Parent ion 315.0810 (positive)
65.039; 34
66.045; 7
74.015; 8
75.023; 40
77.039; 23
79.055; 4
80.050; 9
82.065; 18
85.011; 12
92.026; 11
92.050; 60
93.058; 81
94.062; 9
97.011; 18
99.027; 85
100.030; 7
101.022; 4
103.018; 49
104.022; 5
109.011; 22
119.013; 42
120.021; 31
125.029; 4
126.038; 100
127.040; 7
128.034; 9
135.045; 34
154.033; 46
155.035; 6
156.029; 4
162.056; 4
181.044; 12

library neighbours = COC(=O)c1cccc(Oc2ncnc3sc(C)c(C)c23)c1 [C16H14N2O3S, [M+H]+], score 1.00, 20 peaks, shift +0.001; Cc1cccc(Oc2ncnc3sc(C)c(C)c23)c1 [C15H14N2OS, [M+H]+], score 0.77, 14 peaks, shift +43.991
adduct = [M+H]+
formula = C16H14N2O3S
diagnostic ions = 77.039 = phenyl
smiles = COC(=O)c1ccc(Oc2ncnc3sc(C)c(C)c23)cc1
instrument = Bruker timsTOF Pro 2
collision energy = 60 eV
ccs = 177.1
